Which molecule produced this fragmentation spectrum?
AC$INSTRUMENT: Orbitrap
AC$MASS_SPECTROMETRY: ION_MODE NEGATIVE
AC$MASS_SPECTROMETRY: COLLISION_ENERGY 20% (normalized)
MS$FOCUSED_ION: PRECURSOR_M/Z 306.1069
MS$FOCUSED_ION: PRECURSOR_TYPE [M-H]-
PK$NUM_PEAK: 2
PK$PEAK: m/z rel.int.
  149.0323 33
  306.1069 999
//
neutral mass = 307.1144
formula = C12H16F3N3O3
groups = amide; alcohol; pyrazole; trifluoromethyl
smiles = Cc1c(C(=O)NC2(CCO)CCOC2)n[nH]c1C(F)(F)F
